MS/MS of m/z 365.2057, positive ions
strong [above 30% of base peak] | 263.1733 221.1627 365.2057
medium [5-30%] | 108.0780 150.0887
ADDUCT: [M+Na]+
CANDIDATE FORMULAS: C23H28F2 (+1.7 ppm), C13H26F4N6 (+2.8 ppm), C17H30N2O5 (+2.9 ppm), C20H35ClS (+4.9 ppm); 12 CHNOPSFCl formulas within 5 ppm
FORMULA: C17H30N2O5
RDBE: 4
SMILES: CCOC(=O)C1OC1C(=O)NC(CC(C)C)C(=O)NCCC(C)C
NAME: Aloxistatin
INSTRUMENT: Orbitrap ID-X
COLLISION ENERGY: 30% (normalized)
